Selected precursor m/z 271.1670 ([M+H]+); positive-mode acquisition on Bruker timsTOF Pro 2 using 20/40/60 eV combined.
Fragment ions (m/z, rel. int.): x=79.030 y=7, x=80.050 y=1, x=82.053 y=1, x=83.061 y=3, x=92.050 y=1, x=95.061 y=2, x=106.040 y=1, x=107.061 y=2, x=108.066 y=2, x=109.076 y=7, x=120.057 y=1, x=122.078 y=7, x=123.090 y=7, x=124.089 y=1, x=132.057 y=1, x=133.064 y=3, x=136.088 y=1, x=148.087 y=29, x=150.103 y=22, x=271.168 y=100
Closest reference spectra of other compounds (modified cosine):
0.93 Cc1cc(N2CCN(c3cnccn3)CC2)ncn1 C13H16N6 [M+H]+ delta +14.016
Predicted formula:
C14H18N6
Best-matching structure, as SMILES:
Cc1cc(N2CCN(c3cnccn3)CC2)nc(C)n1
Assigned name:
2,4-dimethyl-6-[4-(pyrazin-2-yl)piperazin-1-yl]pyrimidine
